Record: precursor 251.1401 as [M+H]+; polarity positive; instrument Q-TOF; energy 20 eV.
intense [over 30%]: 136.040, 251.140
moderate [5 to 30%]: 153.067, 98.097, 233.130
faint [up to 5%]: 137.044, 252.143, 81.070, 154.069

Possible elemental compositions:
C11H23O4P (-2.3 ppm), C13H18N2O3 (+4.3 ppm), C11H15FN6 (-5.6 ppm), C7H19N6O2P (+8.4 ppm); 10 CHNOPSFCl formulas within 10 ppm
What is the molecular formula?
C13H18N2O3
For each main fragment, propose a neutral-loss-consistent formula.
233.130 C13H17N2O2+; 153.067 C7H9N2O2+; 136.040 C7H6NO2+; 98.097 C6H12N+
Suggested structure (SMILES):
COc1ncccc1C(=O)NC1CCC(CO)C1
